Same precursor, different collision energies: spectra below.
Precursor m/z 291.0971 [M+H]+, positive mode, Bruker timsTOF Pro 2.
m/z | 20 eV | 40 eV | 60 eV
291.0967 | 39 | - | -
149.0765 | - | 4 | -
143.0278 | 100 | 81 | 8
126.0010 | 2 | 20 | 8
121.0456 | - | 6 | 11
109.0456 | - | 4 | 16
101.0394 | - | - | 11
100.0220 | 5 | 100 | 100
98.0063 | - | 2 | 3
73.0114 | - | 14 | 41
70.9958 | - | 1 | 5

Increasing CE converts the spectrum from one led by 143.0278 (C5H7N2OS+) to one led by 100.0220 (C4H6NS+).
Give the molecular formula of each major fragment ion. 143.0278 C5H7N2OS+, 126.0010 C5H4NOS+, 121.0456 C8H6F+, 109.0456 C7H6F+, 100.0220 C4H6NS+. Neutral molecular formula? C15H15FN2OS. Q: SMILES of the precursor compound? Cc1ncsc1C(=O)NC1(c2ccc(F)cc2)CCC1. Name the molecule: N-[1-(4-fluorophenyl)cyclobutyl]-4-methyl-1,3-thiazole-5-carboxamide.
